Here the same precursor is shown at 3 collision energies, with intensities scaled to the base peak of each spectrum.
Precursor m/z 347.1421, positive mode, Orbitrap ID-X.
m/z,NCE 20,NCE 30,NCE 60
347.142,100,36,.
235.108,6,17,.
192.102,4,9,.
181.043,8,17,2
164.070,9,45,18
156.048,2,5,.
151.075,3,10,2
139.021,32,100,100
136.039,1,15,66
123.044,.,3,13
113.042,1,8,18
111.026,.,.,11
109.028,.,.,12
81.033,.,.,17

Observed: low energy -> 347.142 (C18H23N2O3S+) base peak; high energy -> 139.021 (C7H7OS+) base peak.
Precursor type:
[M+H]+
Elemental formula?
C18H22N2O3S
Deduced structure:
c1cc(C=NNC(=O)c2csc(C)c2C)c(OCC)cc1OCC
